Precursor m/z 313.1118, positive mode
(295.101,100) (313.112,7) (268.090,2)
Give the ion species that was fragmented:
[M+H]+
From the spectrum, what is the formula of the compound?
C16H16N4OS
Key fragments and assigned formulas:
295.101 C16H15N4S+
Which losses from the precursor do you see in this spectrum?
H2O (water) to 295.101
In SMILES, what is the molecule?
CSc1ccc(C(O)CNc2ncnc3ncccc23)cc1
Instrument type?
Orbitrap ID-X
CE:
NCE 20%
